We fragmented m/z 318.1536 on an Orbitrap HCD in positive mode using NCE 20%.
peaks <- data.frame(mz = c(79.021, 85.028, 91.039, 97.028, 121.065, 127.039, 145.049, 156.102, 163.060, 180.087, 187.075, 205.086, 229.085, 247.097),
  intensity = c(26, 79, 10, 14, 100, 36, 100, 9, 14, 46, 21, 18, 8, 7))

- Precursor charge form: [M+NH4]+
- Formula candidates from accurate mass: C9H21ClN4O5 (-0.9 ppm), C11H20N6S2 (+2.3 ppm), C12H22F2O4S (-3.0 ppm), C14H20O7 (-3.8 ppm); 20 CHNOPSFCl formulas within 5 ppm
- Formula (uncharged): C14H20O7
- Natural-product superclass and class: Shikimates and Phenylpropanoids; Phenylethanoids (C6-C2)
- Structural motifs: alcohol, glycoside, benzene ring
- Any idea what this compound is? Icariside D2
- Give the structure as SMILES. OCCc1ccc(OC2OC(CO)C(O)C(O)C2O)cc1
- Known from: Rhodiola crenulata
